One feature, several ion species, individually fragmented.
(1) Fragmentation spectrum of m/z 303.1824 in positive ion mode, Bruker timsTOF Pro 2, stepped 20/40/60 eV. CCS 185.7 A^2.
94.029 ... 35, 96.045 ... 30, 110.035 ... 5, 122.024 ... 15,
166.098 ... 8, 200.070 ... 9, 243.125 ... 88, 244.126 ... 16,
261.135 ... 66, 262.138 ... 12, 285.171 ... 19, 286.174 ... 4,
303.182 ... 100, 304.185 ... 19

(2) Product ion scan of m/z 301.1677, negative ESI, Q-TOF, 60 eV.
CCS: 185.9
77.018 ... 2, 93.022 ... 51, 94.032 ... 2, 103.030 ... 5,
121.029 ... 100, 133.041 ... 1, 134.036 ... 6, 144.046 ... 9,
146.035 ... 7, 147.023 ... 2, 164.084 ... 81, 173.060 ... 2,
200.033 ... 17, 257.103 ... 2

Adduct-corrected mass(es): 302.1751 from 303.1824 as [M+H]+; 302.1750 from 301.1677 as [M-H]-.
- Top-ranked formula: C16H22N4O2
- Annotated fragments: from the [M-H]- precursor, 200.033 C9H4N4O2-, 164.084 C8H10N3O-, 144.046 C9H6NO-, 134.036 C6H4N3O-, 103.030 C6H3N2-
- Structure, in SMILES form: CCCCc1cc(NC(=O)c2cncc(OC(C)C)c2)[nH]n1
